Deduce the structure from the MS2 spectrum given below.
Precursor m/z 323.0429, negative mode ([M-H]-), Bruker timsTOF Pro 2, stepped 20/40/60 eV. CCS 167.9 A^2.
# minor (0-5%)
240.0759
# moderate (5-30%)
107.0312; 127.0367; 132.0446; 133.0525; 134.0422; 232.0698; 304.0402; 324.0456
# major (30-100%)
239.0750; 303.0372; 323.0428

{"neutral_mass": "324.0493", "precursor_ion": "C13H9F2N4O2S-", "fragments": "303.0372 C13H8FN4O2S-; 133.0525 C6H5N4-; 127.0367 C7H5F2-", "neutral_losses": "FH (hydrogen fluoride) to 303.0372", "formula": "C13H10F2N4O2S", "rdbe": "10", "groups": "aniline nitrogen; sulfonamide; benzene ring; pyridine; aryl fluoride", "smiles": "Cc1cc(F)c(S(=O)(=O)Nc2ccc3nncn3c2)cc1F"}
